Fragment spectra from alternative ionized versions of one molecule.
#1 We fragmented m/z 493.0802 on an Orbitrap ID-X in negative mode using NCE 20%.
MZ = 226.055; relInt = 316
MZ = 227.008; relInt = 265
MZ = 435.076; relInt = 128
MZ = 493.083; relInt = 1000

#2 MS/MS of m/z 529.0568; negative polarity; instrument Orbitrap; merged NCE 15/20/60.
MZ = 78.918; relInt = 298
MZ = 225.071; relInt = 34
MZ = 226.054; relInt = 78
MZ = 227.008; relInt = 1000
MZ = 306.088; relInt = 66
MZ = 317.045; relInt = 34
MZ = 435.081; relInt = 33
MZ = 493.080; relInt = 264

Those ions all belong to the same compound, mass 494.0875 from 493.0802 as [M-H]-; 494.0874 from 529.0568 as [M+Cl]-.
formula: C22H27BrN2O4S
fragments: from the [M-H]- precursor, 435.076 C20H24BrN2O2S-, 227.008 C10H12BrO-
smiles: Cc1cc(OCC(=O)Nc2ccc(S(=O)(=O)N3CCCC3)cc2)c(C(C)C)cc1Br
